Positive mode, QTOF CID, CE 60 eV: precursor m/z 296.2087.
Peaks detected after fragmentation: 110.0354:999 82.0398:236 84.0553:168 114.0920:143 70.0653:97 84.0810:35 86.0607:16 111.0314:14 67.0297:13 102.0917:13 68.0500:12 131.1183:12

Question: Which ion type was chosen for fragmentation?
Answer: [M+H]+
Question: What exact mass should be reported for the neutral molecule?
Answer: 295.2008
Question: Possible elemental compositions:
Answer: C11H26FN5O3 (-1.8 ppm), C14H25N5O2 (+2.0 ppm), C12H30N3O3P (-3.6 ppm), C9H26ClN9 (+4.9 ppm); 7 CHNOPSFCl formulas within 10 ppm
Question: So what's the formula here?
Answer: C14H25N5O2
Question: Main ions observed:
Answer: 114.0920 C6H12NO+, 110.0354 C4H4N3O+, 84.0553 C3H6N3+, 82.0398 C3H4N3+, 70.0653 C4H8N+
Question: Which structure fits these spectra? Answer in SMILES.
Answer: CC(C)(C)n1nccc1NC(=O)NCC1CNCCCO1
